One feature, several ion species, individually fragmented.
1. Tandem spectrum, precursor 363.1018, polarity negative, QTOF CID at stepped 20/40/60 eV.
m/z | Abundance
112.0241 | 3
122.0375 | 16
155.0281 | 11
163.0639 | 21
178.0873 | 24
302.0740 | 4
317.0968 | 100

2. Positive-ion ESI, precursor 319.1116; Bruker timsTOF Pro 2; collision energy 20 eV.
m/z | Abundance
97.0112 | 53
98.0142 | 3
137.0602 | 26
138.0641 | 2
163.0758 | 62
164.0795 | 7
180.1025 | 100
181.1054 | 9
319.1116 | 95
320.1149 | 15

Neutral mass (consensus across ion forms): 318.1036 from 363.1018 as [M+HCOO]-; 318.1043 from 319.1116 as [M+H]+
- From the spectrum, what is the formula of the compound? C16H18N2O3S
- Key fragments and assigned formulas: from the [M+HCOO]- precursor, 317.0968 C16H17N2O3S-, 178.0873 C10H12NO2-, 163.0639 C9H9NO2-, 155.0281 C6H7N2OS-, 122.0375 C7H6O2-
- Report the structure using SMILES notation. COc1cccc2c1OCC(NC(=O)NCc1cccs1)C2
